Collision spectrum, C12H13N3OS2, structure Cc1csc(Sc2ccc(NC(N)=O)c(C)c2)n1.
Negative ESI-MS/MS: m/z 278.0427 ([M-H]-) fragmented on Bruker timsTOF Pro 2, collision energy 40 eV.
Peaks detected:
70.997 = 5, 98.008 = 100 C4H4NS-, 137.031 = 15 C7H7NS-, 163.032 = 9 C8H7N2S-
220.013 = 5 C10H8N2S2-, 235.037 = 2 C11H11N2S2-
Collision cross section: 167.2
